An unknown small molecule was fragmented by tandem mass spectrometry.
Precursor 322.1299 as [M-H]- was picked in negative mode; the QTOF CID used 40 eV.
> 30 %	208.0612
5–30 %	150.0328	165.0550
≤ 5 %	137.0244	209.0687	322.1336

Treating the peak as [M-H]- leaves a neutral of 322.1299 + 1.0073 = 323.1372 Da.
Mass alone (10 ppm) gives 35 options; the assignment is C16H21NO6, error +0.9 ppm, RDBE 7.
Proposed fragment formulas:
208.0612 C10H10NO4-, loss of C6H10O2
165.0550 C9H9O3-, loss of C7H11NO3
Bond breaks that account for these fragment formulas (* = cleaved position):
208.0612 *NC(=O)c1cc(OC)c2c(c1)OCCO2
165.0550 *c1cc(OC)c2c(c1)OCCO2
Conclusion: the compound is CCC(C)(CC(=O)O)NC(=O)c1cc(OC)c2c(c1)OCCO2, formula C16H21NO6.
